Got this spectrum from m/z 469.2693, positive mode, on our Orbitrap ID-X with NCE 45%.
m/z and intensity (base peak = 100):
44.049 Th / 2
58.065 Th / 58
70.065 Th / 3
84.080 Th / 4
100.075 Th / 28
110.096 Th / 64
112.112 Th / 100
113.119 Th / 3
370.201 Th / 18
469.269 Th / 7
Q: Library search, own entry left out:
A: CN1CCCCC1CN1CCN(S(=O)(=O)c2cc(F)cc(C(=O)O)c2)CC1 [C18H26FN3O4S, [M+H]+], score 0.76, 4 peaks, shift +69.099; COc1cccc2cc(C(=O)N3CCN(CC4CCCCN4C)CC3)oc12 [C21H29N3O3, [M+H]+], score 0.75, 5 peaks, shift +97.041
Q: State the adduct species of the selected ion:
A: [M+H]+
Q: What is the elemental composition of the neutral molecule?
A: C27H36N2O5
Q: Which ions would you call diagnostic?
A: 84.080 = tetrahydropyridinium (piperidine type)
Q: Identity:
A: I-CBP112
Q: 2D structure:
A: CCC(=O)N1CCOc2c(cc(-c3ccc(OC)c(OC)c3)cc2OCC2CCCN(C)C2)C1
